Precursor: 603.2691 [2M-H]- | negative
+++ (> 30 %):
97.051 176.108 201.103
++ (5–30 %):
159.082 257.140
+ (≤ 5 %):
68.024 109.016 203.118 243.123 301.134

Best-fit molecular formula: C15H18N4O3. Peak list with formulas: 257.140 C14H17N4O-, 176.108 C11H14NO-, 159.082 C11H11O-, 97.051 C3H5N4-, 68.024 C2H2N3-. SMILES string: C(Cc1ccc(C)cc1C)C(=O)Nc1ncn(CC(=O)O)n1. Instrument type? Bruker timsTOF Pro 2. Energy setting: 60 eV. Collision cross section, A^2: 237.3.
